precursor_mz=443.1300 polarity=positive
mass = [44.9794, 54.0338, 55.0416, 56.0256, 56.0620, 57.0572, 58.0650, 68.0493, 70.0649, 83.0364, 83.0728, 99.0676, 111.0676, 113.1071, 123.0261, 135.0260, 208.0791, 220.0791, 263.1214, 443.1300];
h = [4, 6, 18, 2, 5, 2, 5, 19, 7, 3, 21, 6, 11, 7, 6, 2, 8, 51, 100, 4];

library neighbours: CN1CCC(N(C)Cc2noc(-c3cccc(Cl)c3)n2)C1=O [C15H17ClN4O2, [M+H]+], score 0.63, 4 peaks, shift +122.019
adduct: [M+H]+
neutral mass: 442.1230
candidate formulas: C22H23ClN4O2S (-0.7 ppm), C13H29Cl2FN4O5S (+1.7 ppm), C16H23F4N4O2PS (+2.7 ppm); 148 CHNOPSFCl formulas within 5 ppm
formula: C22H23ClN4O2S
fragments: 263.1214 C14H19N2OS+; 220.0791 C12H14NOS+; 83.0728 C5H9N+
smiles: O=C(CSc1ccccc1)N1CCCN(Cc2nc(-c3ccc(Cl)cc3)no2)CC1
name: 1-(4-{[3-(4-CHLOROPHENYL)-1,2,4-OXADIAZOL-5-YL]METHYL}-1,4-DIAZEPAN-1-YL)-2-(PHENYLSULFANYL)ETHAN-1-ONE
instrument: Orbitrap ID-X, MSn scans merged into one pseudo-MS2
collision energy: NCE 20/30/40/60 merged
